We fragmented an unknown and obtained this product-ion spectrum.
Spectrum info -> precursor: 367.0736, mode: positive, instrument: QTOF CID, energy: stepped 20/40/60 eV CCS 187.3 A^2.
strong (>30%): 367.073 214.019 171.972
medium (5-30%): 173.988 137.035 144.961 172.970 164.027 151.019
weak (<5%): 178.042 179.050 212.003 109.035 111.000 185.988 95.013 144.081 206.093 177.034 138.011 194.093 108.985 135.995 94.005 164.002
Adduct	[M+H]+
Neutral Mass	366.0650
Fragments	214.019 C10H10Cl2N+, 173.988 C7H6Cl2N+, 171.972 C7H4Cl2N+
Formula	C16H16Cl2N4O2
Smiles	c1(C(=O)NC2CCN(c3ccc(Cl)cc3Cl)C2)ccc(=O)n(C)n1
